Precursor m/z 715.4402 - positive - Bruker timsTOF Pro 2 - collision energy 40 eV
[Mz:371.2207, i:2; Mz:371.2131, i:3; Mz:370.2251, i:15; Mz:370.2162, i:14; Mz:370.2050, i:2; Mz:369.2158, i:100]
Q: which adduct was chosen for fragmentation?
[2M+Na]+
Which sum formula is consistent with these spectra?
C20H30N2O3
Give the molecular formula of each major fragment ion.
369.2158 C20H30N2NaO3+
